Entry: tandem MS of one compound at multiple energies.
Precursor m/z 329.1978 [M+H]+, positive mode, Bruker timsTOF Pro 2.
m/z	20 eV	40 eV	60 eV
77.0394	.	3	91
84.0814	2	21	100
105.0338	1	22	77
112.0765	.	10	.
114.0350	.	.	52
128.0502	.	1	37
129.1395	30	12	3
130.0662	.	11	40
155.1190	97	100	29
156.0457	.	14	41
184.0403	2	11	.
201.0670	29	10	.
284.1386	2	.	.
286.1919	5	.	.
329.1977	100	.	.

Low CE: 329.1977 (C18H25N4O2+) most intense. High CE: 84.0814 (C5H10N+) most intense.
1. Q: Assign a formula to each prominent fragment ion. 201.0670 C11H9N2O2+, 184.0403 C11H6NO2+, 156.0457 C10H6NO+, 155.1190 C8H15N2O+, 130.0662 C9H8N+, 129.1395 C7H17N2+, 128.0502 C9H6N+, 114.0350 C8H4N+
2. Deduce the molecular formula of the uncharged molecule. C18H24N4O2
3. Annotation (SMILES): Cc1noc(-c2ccccc2)c1NC(=O)N1CCC(CN(C)C)C1
